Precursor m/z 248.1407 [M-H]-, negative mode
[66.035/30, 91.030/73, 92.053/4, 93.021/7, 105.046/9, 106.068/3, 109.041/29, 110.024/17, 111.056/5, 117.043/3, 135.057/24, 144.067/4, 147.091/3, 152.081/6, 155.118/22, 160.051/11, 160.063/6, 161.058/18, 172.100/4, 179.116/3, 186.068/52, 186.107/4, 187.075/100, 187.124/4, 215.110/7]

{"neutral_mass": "249.1477", "candidate_formulas": "C13H19N3O2 (+1.0 ppm), C10H20FN3O3 (-3.6 ppm), C8H20ClN7 (+4.4 ppm), C11H24NO3P (-5.6 ppm), C12H24ClNO2 (-6.3 ppm)", "formula": "C13H19N3O2", "fragments": "186.068 C10H8N3O-, 91.030 C5H3N2-, 66.035 C4H4N-", "groups": "amide, lactam, piperazine", "smiles": "CCCC1(C)C(=O)NCCN1C(=O)c1ccc[nH]1", "instrument": "Bruker timsTOF Pro 2", "collision_energy": "40 eV", "ccs": "158.3"}
